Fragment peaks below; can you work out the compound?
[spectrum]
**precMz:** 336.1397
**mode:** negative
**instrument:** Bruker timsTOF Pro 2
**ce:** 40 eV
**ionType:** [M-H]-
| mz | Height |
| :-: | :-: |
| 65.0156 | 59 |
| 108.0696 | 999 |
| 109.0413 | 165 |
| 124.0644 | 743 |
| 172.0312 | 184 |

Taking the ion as [M-H]-, the neutral mass is 336.1397 + 1.0073 = 337.1470 Da.
Mass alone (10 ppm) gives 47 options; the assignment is C16H23N3O3S, error +2.9 ppm, RDBE 7.
Annotated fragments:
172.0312 C6H8N2O2S-, loss of C10H14NO
108.0696 C6H8N2-, loss of C10H14NO3S
65.0156 C3HN2-, loss of C13H21NO3S
Substructures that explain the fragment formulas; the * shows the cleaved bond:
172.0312 *S(=O)(=O)c1c[nH]c(C(C)C)n1
108.0696 *c1c[nH]c(C(C)C)n1
65.0156 *c1c[nH]c(*)n1
Verdict: N-(2-hydroxybutyl)-N-phenyl-2-(propan-2-yl)-1H-imidazole-4-sulfonamide, formula C16H23N3O3S, SMILES CCC(O)CN(c1ccccc1)S(=O)(=O)c1c[nH]c(C(C)C)n1.
Can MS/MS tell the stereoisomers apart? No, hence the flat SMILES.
